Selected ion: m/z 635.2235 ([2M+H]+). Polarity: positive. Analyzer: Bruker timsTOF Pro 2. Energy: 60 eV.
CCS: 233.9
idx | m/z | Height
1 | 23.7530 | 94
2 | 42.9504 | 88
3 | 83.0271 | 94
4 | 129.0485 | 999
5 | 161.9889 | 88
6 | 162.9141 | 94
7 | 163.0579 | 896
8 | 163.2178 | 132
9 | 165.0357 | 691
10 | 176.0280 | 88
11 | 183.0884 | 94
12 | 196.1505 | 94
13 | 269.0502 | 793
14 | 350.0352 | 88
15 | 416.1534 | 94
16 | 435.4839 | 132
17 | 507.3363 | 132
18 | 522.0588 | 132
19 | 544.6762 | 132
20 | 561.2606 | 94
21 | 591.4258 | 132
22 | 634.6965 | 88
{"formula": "C17H19NO3S", "fragments": "176.0280 C10H8OS+, 165.0357 C9H9OS+", "smiles": "CSc1ccc(C)c(C(=O)N2CCOC(c3ccco3)C2)c1"}
